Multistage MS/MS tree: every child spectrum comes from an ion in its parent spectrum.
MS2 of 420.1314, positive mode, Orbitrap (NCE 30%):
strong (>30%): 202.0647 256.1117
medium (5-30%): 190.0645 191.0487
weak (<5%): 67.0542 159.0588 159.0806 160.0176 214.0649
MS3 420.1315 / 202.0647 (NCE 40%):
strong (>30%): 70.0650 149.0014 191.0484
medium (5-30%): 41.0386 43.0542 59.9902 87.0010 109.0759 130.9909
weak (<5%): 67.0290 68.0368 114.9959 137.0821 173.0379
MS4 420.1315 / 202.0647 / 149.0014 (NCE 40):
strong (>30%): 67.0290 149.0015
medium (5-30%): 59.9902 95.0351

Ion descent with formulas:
C16H21F3N5O3S+, minus C9H9F3N2O gives C7H12N3O2S+
Adduct: [M+H]+
Formula: C16H20F3N5O3S
Smiles: CC(C)n1cnc(S(=O)(=O)N2CCC(Oc3nccc(C(F)(F)F)n3)CC2)c1
